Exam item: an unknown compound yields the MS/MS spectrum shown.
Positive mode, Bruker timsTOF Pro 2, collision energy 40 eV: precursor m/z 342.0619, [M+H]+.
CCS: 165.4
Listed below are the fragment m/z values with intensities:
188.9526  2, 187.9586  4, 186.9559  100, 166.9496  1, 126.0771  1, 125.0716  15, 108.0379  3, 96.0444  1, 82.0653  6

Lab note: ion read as [M+H]+, so M = 342.0619 - 1.0073 = 341.0546 Da.
The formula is C14H17BrFN3O (+2.1 ppm, RDBE 7).
Candidate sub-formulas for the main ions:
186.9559 C7H5BrF+, loss of C7H13N3O
125.0716 C6H9N2O+, loss of C8H9BrFN
108.0379 C7H5F+, loss of C7H13BrN3O
82.0653 C5H8N+, loss of C9H10BrFN2O
Pieces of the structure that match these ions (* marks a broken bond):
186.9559 *Cc1ccc(F)cc1Br
125.0716 *C(=O)NC1C2CNCC21
108.0379 *Cc1ccc(F)cc1*
82.0653 *C1C2CNCC12
Hit: 3-[(1R,5S,6R)-3-azabicyclo[3.1.0]hexan-6-yl]-1-[(2-bromo-4-fluorophenyl)methyl]-1-methylurea, C14H17BrFN3O, C(=O)(NC1C2CNCC21)N(C)Cc1ccc(F)cc1Br
